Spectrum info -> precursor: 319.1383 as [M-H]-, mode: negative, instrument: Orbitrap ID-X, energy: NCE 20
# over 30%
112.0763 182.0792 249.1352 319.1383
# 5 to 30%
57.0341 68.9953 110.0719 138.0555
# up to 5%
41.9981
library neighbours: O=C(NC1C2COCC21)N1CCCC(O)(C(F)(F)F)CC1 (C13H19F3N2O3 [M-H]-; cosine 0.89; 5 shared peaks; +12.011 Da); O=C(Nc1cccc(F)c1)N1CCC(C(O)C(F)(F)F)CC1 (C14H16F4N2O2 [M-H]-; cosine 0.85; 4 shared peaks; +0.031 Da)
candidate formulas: C13H19F3N4O2 (-1.4 ppm), C16H18F2N4O (+2.2 ppm), C12H23F3O6 (+2.8 ppm), C15H23ClF2N2O (-3.5 ppm); 17 CHNOPSFCl formulas within 5 ppm
formula: C13H19F3N4O2
fragments: 249.1352 C12H17N4O2-, 138.0555 C7H8NO2-, 112.0763 C6H10NO-, 68.9953 CF3-, 57.0341 C3H5O-
smiles: Cc1cc(NC(=O)N2CCCC(O)(C(F)(F)F)CC2)n(C)n1
